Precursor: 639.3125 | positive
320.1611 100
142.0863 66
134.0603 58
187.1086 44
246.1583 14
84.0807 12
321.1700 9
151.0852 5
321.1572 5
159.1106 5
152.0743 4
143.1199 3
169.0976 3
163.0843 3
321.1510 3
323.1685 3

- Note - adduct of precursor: [2M+H]+
- What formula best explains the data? C16H21N3O4
- Precursor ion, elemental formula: C32H43N6O8+
- Key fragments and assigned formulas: 320.1611 C16H22N3O4+, 246.1583 C14H20N3O+, 187.1086 C8H15N2O3+, 142.0863 C7H12NO2+, 134.0603 C8H8NO+
- Report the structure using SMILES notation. Cc1ccncc1CC(=O)NC1CCCCN(CC(=O)O)C1=O
- Instrument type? Bruker timsTOF Pro 2
- Collision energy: 60 eV
- CCS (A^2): 237.0
